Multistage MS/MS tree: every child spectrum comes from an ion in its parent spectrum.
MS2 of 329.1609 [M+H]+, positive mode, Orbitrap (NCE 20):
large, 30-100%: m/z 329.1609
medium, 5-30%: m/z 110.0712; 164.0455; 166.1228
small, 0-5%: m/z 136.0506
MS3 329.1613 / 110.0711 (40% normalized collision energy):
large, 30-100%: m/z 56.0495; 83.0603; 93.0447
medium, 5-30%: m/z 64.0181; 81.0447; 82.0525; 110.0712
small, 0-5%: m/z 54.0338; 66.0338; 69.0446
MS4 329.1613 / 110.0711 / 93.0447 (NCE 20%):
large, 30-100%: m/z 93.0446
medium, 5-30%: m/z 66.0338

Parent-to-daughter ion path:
C17H21N4O3+, minus C12H13NO3 gives C5H8N3+, minus H3N gives C5H5N2+
Q: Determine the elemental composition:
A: C17H20N4O3
Q: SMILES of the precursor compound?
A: c1ccc(OC)cc1CCCN1C(=O)NC(Cc2cnc[nH]2)C1=O
